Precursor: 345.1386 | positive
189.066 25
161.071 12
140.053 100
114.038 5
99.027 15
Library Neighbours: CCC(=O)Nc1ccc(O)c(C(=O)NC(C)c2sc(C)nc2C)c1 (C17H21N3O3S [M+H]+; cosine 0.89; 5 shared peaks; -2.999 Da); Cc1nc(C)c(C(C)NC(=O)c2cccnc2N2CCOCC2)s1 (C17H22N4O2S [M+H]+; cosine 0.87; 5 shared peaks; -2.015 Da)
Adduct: [M+H]+
Neutral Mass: 344.1307
Candidate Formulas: C12H23F2N2O5P (+0.2 ppm), C17H20N4O2S (+1.8 ppm), C19H18F2N2O2 (-6.7 ppm), C13H24Cl2F2N4 (-9.5 ppm), C22H20N2S (-9.9 ppm); 72 CHNOPSFCl formulas within 10 ppm
Formula: C17H20N4O2S
Precursor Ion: C17H21N4O2S+
Fragments: 189.066 C10H9N2O2+; 161.071 C9H9N2O+; 140.053 C7H10NS+; 114.038 C5H8NS+
Name: N-[1-(2,4-dimethyl-1,3-thiazol-5-yl)ethyl]-3-(2-oxoimidazolidin-1-yl)benzamide
Smiles: Cc1nc(C)c(C(C)NC(=O)c2cccc(N3CCNC3=O)c2)s1
Instrument: Bruker timsTOF Pro 2
Collision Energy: 40 eV
Ccs: 181.6
